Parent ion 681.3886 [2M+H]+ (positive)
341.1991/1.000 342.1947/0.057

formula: C19H24N4O2
instrument: Bruker timsTOF Pro 2
collision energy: 20 eV
ccs: 270.4
